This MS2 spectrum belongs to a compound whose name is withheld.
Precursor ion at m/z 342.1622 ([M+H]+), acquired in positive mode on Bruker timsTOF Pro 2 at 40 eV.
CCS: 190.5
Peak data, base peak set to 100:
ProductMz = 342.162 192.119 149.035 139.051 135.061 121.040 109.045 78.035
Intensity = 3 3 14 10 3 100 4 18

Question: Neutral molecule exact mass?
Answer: 341.1540
Question: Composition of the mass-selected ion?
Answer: C19H21FN3O2+
Question: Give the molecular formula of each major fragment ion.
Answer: 149.035 C7H5N2O2+, 121.040 C6H5N2O+, 109.045 C7H6F+
Question: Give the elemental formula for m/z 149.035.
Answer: C7H5N2O2+
Question: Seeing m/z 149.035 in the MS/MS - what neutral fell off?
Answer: C12H16FN
Question: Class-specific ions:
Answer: 109.045 = fluorobenzyl
Question: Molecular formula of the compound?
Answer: C19H20FN3O2
Question: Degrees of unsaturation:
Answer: 11
Question: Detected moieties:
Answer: amide; benzene ring; pyridine; piperidine; aryl fluoride
Question: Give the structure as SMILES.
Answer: NC(=O)c1ccc(C(=O)N2CCC(Cc3cccc(F)c3)CC2)nc1
Question: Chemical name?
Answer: 6-{4-[(3-fluorophenyl)methyl]piperidine-1-carbonyl}pyridine-3-carboxamide
